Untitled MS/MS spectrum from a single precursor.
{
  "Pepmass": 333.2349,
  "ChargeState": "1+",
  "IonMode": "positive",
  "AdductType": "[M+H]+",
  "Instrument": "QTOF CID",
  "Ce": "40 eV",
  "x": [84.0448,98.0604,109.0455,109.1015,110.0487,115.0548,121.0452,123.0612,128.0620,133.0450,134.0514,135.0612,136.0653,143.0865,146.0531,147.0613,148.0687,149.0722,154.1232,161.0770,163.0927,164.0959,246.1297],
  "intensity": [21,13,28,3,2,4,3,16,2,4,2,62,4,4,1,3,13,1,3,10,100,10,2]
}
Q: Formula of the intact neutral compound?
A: C20H29FN2O
Q: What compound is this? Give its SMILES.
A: C(C)(C)(C)C1NC(=O)CCC1NC1CC(C)(c2ccc(F)cc2)C1
Q: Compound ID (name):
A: (5R,6S)-6-tert-butyl-5-{[3-(4-fluorophenyl)-3-methylcyclobutyl]amino}piperidin-2-one
